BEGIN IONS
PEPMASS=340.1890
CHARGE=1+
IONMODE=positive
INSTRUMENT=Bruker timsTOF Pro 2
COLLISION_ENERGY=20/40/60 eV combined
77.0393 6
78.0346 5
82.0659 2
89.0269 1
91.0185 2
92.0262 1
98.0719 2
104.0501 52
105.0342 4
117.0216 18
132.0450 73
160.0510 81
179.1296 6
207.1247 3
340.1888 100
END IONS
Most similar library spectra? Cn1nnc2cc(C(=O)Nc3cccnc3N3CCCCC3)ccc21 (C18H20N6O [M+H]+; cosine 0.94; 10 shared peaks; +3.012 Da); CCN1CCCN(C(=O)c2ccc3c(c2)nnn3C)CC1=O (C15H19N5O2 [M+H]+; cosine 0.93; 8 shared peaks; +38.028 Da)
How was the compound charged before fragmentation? [M+H]+
Possible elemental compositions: C17H21N7O (+2.8 ppm), C17H29N3S2 (+4.2 ppm), C15H31FNO2PS (+5.9 ppm), C14H31ClN3O2P (-7.4 ppm); 33 CHNOPSFCl formulas within 10 ppm
Formula: C17H21N7O
Peak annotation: 179.1296 C9H15N4+; 160.0510 C8H6N3O+; 105.0342 C7H5O+; 78.0346 C5H4N+; 77.0393 C6H5+
What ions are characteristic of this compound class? 105.0342 = benzoyl, 77.0393 = phenyl
Compound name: 5-[4-(4-ethyl-4H-1,2,4-triazol-3-yl)piperidine-1-carbonyl]-1-methyl-1H-1,2,3-benzotriazole
Top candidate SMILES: CCn1cnnc1C1CCN(C(=O)c2ccc3c(c2)nnn3C)CC1
